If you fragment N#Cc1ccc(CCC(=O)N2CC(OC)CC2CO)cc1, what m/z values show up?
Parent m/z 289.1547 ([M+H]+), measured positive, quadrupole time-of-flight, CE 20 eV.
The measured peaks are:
82.065 | 5 <C5H8N+>
100.076 | 12 <C5H10NO+>
114.091 | 9 <C6H12NO+>
130.065 | 4 <C9H8N+>
132.102 | 100 <C6H14NO2+>
257.129 | 4 <C15H17N2O2+>
271.145 | 10 <C16H19N2O2+>
289.155 | 41 <C16H21N2O3+>
